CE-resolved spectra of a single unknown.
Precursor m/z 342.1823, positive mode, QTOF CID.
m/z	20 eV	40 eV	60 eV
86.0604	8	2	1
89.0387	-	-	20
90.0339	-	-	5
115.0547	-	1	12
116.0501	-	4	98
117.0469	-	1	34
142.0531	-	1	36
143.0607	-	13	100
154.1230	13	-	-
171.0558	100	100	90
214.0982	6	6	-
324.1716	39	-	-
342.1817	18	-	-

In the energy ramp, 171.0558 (C10H7N2O+) starts as the base peak and 143.0607 (C9H7N2+) ends as it.
Q: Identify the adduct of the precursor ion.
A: [M+H]+
Q: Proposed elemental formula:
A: C19H23N3O3
Q: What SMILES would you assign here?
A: O=C(c1ccc(-n2cccn2)cc1)N1CCOCC1C1CCCC1O
